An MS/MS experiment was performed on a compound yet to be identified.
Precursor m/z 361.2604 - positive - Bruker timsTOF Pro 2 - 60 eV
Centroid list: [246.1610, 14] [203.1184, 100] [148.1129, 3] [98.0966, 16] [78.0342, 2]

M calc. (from [M+H]+): 361.2604 - 1.0073 = 360.2531 Da
Elemental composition C20H32N4O2 (+1.7 ppm, RDBE 7), picked from 18 formulas within 10 ppm.
Product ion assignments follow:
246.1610 C14H20N3O+, loss of C6H13NO
203.1184 C12H15N2O+, loss of C8H18N2O
98.0966 C6H12N+, loss of C14H21N3O2
The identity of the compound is CC1CCN(c2ccc(C(=O)NCCN3CCOCC3(C)C)cn2)CC1, formula C20H32N4O2.
